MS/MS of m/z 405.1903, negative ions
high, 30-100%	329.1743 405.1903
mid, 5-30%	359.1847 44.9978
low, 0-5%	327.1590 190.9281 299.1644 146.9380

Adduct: [M+HCOO]-
Formula: C21H28O5
Fragments: 359.1847 C21H27O5-; 329.1743 C20H25O4-
Class: Hydroxysteroids
Groups: ketone, alcohol, steroid-type tetracycle
Name: prednisolone
Smiles: CC12C=CC(=O)C=C1CCC1C2C(O)CC2(C)C1CCC2(O)C(=O)CO
Instrument: Orbitrap ID-X
Collision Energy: 15% (normalized)
